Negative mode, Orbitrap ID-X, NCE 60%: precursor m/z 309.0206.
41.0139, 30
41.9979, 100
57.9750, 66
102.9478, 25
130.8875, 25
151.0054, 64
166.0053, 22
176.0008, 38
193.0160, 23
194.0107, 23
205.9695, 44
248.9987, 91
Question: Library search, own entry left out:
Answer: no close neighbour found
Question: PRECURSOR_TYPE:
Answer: [M-H]-
Question: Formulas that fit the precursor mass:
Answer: C14H8F2O6 (-3.3 ppm), C12H11ClN4O2S (-4.0 ppm), C6H10ClF3N4O5 (-4.2 ppm); 48 CHNOPSFCl formulas within 5 ppm
Question: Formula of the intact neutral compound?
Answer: C12H11ClN4O2S
Question: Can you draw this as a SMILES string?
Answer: CSc1nc(=O)c(-c2cc(Cl)ccc2NC(C)=O)n[nH]1
